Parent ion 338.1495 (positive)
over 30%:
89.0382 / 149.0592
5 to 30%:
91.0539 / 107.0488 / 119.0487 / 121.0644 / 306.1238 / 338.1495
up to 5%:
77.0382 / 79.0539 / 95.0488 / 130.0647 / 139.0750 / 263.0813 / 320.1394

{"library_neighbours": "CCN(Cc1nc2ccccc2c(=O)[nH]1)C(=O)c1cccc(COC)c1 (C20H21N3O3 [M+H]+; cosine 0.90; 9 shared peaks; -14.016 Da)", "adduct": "[M+H]+", "formula": "C19H19N3O3", "fragments": "149.0592 C9H9O2+; 119.0487 C8H7O+; 107.0488 C7H7O+; 91.0539 C7H7+; 89.0382 C7H5+", "smiles": "COCc1cccc(C(=O)N(C)Cc2nc(=O)c3ccccc3[nH]2)c1", "instrument": "Orbitrap ID-X", "collision_energy": "merged NCE 20/30/60"}
